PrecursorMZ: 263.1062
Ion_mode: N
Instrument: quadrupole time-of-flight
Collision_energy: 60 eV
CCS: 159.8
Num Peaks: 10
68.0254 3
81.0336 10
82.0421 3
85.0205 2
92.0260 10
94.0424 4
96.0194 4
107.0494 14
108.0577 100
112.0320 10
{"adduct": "[M-H]-", "neutral_mass": "264.1135", "precursor_ion": "C11H12FN6O-", "fragments": "112.0320 C4H3FN3-; 96.0194 C3H2N3O-; 81.0336 C5H5O-", "formula": "C11H13FN6O", "rdbe": "8", "groups": "aniline nitrogen, pyrimidine, aryl fluoride", "smiles": "C1CC(c2ncn[nH]2)OC1CNc1ncc(F)cn1"}
